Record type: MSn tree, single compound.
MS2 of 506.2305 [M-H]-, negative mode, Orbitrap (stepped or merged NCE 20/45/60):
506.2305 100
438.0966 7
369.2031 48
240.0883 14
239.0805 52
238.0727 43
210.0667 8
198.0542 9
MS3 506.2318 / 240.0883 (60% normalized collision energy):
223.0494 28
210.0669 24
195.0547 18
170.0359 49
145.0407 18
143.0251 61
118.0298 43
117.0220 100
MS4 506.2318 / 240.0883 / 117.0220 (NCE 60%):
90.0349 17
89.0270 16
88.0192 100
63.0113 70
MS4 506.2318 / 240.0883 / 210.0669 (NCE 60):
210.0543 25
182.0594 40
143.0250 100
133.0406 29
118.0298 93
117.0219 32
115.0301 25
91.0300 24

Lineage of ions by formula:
C26H29FN7O3-, minus C14H19FN2O2 gives C12H10N5O-, minus C5H7N4 gives C7H3NO-
C26H29FN7O3-, minus C14H19FN2O2 gives C12H10N5O-, minus H2N2 gives C12H8N3O-
1. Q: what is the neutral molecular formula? C26H30FN7O3
2. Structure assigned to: barasertib-HQPA
3. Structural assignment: CCN(CCO)CCCOc1ccc2c(Nc3cc(CC(=O)Nc4cccc(F)c4)[nH]n3)ncnc2c1
